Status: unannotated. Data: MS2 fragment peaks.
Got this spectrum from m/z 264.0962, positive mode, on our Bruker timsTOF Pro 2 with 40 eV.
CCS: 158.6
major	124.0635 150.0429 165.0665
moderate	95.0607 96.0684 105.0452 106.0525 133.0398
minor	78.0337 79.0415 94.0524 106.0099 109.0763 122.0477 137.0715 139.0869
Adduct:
[M+H]+
What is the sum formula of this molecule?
C10H12F3N3O2
Output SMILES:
COc1ncc(C)cc1NC(=O)NCC(F)(F)F
Name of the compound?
1-(2-methoxy-5-methylpyridin-3-yl)-3-(2,2,2-trifluoroethyl)urea
